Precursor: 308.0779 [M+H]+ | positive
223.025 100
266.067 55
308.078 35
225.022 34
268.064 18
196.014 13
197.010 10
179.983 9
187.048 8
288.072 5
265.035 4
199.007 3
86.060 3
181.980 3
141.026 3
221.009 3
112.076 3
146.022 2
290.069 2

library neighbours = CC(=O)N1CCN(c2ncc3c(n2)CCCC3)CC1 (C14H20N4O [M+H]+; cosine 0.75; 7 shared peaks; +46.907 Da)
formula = C12H13ClF3N3O
groups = amide, pyridine, piperazine, trifluoromethyl, aryl chloride
name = 1-{4-[3-chloro-5-(trifluoromethyl)pyridin-2-yl]piperazin-1-yl}ethan-1-one
smiles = CC(=O)N1CCN(c2ncc(C(F)(F)F)cc2Cl)CC1
instrument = Bruker timsTOF Pro 2
collision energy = stepped 20/40/60 eV
ccs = 162.4
